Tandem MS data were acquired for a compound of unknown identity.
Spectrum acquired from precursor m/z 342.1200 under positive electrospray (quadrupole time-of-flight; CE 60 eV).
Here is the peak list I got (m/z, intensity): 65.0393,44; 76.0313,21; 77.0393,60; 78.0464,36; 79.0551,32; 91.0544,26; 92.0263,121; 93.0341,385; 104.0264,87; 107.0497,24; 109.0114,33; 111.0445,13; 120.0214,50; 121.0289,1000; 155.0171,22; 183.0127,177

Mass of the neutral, [M+H]+ basis: 342.1200 - 1.0073 = 341.1127 Da
63 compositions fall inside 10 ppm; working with C16H23NO3S2 (+2.3 ppm; RDBE 6).
Can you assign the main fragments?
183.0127 C8H7O3S+, loss of C8H17NS
109.0114 C6H5S+, loss of C10H19NO3S
104.0264 C7H4O+, loss of C9H20NO2S2
78.0464 C6H6+, loss of C10H18NO3S2
77.0393 C6H5+, loss of C10H19NO3S2; phenyl
Structural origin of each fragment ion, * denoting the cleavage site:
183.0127 *C(=O)c1ccc(S(C)(=O)=O)cc1
104.0264 *C(=O)c1ccc(*)cc1
78.0464 *c1ccc(*)cc1
77.0393 *c1ccc(*)cc1
The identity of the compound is CCC1(CC)CN(C(=O)c2ccc(S(C)(=O)=O)cc2)CCS1, formula C16H23NO3S2.
